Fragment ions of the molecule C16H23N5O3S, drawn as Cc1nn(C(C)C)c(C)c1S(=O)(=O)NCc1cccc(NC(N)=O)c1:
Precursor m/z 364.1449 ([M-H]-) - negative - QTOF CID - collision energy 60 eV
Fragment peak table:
```
63.9649 / 3.5
64.9703 / 11.9
77.9652 / 18.6
81.0473 / 4.0
95.0616 / 96.0
137.1089 / 100.0
158.0133 / 4.4
201.0696 / 6.1
216.0775 / 8.9
216.0822 / 29.8
321.1402 / 4.6
```
